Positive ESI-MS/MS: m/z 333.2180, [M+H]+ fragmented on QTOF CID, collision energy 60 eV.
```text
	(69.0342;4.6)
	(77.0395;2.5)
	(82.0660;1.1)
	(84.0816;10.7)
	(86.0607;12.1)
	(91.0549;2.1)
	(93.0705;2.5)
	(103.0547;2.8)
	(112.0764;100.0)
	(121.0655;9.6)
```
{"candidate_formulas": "C19H28N2O3 (+2.2 ppm), C17H25FN6 (-5.3 ppm), C14H26F2N6O (-8.7 ppm), C16H29F5O (-9.4 ppm); 19 CHNOPSFCl formulas within 10 ppm", "formula": "C19H28N2O3", "fragments": "121.0655 C8H9O+; 112.0764 C6H10NO+; 86.0607 C4H8NO+; 84.0816 C5H10N+; 69.0342 C4H5O+", "diagnostic_ions": "91.0549 = benzyl/tropylium, 77.0395 = phenyl", "rdbe": "7", "smiles": "CC(C)Oc1ccc(CCNC(=O)CC(C)N2CCCC2=O)cc1"}
